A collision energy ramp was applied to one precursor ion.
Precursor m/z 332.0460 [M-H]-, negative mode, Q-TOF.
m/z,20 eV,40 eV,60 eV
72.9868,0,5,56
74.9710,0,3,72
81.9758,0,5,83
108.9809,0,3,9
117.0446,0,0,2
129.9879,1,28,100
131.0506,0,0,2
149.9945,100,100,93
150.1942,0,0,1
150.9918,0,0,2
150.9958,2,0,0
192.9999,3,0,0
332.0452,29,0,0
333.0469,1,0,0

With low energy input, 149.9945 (C3H2F2N3S-) is the prominent product ion; with high energy input, 129.9879 (C3HFN3S-) is.
Which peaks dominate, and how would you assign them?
149.9945 C3H2F2N3S-; 129.9879 C3HFN3S-; 81.9758 C3NS-
Which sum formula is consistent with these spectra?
C11H13F2N5OS2
Give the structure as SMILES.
Cc1cnc(C(C)CNC(=O)Nc2nnc(C(F)F)s2)s1
Which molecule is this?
3-[5-(difluoromethyl)-1,3,4-thiadiazol-2-yl]-1-[2-(5-methyl-1,3-thiazol-2-yl)propyl]urea
